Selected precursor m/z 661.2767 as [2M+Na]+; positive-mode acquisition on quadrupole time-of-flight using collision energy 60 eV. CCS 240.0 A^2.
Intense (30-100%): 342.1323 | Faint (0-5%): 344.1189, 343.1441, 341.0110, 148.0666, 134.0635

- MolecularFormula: C18H17N5O
- Product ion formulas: 342.1323 C18H17N5NaO+
